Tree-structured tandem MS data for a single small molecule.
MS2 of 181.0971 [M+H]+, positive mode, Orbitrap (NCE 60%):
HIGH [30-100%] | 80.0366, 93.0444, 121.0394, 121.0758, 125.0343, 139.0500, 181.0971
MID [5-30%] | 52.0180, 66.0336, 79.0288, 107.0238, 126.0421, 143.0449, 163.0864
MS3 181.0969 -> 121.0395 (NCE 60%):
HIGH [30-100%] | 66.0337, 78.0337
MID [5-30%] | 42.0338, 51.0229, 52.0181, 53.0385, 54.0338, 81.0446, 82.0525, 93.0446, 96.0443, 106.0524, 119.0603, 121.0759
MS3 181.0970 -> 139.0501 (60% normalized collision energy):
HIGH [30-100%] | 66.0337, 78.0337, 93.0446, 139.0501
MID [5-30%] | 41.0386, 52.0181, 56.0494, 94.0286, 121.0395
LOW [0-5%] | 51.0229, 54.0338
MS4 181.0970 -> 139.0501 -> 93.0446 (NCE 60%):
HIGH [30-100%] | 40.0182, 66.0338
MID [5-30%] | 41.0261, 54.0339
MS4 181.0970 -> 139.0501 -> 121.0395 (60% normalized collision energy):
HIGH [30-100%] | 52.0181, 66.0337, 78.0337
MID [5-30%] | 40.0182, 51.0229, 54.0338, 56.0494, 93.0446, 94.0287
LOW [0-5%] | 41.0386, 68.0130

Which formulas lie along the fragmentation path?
C9H13N2O2+ -(C3H8O)-> C6H5N2O+
C9H13N2O2+ -(C3H6)-> C6H7N2O2+ -(CH2O2)-> C5H5N2+
C9H13N2O2+ -(C3H6)-> C6H7N2O2+ -(H2O)-> C6H5N2O+
FORMULA	C9H12N2O2
SMILES	CC1CCc2nc(C(=O)O)cn2C1
